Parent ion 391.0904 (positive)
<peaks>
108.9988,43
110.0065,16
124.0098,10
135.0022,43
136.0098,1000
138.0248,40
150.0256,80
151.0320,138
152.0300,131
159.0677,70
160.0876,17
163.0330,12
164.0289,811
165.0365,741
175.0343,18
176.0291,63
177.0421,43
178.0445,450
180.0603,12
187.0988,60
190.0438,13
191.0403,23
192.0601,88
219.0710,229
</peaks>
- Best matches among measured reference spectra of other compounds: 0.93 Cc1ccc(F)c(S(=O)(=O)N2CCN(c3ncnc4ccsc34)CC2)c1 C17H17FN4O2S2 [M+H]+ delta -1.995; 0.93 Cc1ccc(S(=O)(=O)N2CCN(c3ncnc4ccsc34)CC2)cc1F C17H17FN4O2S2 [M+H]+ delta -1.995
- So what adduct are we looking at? [M+H]+
- Which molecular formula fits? C17H18N4O3S2
- Which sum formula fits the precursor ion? C17H19N4O3S2+
- What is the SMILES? COc1ccccc1S(=O)(=O)N1CCN(c2ncnc3ccsc23)CC1
- Instrument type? Bruker timsTOF Pro 2
- Which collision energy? 60 eV
- CCS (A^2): 185.1
